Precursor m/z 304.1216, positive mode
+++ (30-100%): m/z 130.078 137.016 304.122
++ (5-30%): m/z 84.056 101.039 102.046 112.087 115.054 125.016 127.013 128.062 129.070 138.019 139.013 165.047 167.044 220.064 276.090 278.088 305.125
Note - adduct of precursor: [M+H]+
Which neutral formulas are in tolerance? C16H18ClN3O (+1.6 ppm), C10H22FNO6S (-2.8 ppm), C8H16F3N5O4 (-3.7 ppm), C12H24Cl2FNO2 (-8.2 ppm), C13H22ClN3OS (-9.5 ppm); 39 CHNOPSFCl formulas within 10 ppm
Assigned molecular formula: C16H18ClN3O
Fragment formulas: 276.090 C14H15ClN3O+; 165.047 C10H10Cl+; 137.016 C8H6Cl+; 130.078 C10H10+; 129.070 C10H9+
Motif-indicating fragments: 125.016 = chlorobenzyl
Compound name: 1-(4-chlorophenyl)-N-(1-ethyl-1H-pyrazol-5-yl)cyclobutane-1-carboxamide
Structure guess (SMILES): CCn1nccc1NC(=O)C1(c2ccc(Cl)cc2)CCC1
MS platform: Bruker timsTOF Pro 2
Collision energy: stepped 20/40/60 eV
CCS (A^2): 171.1
